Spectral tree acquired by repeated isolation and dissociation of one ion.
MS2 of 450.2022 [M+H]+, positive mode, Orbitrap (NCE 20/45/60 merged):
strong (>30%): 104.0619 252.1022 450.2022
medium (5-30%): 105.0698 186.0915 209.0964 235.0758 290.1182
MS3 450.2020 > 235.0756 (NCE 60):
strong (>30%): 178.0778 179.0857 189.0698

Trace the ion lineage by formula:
C25H28N3O5+ -(C9H17N3O3)-> C16H11O2+
1. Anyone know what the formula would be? C25H27N3O5
2. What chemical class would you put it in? Organoheterocyclic compounds / Isoindoles and derivatives
3. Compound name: Iberdomide
4. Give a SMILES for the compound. O=C1CCC(N2Cc3c(OCc4ccc(CN5CCOCC5)cc4)cccc3C2=O)C(=O)N1
